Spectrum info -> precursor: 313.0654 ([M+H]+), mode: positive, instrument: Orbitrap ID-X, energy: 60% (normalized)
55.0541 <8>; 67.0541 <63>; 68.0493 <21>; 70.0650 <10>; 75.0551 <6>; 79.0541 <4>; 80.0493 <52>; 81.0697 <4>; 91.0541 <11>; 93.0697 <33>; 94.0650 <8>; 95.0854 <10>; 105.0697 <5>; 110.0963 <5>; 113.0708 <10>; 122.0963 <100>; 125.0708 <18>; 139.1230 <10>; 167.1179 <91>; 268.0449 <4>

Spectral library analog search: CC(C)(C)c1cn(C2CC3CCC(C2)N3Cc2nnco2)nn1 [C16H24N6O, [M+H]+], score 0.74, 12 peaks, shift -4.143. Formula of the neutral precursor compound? C12H17BrN4O. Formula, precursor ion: C12H18BrN4O+. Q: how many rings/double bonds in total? 6. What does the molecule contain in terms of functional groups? amide, tertiary amine, piperidine, pyrrolidine, pyrazole, aryl bromide. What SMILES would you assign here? NC(=O)CN1C2CCC1CC(n1cc(Br)cn1)C2.
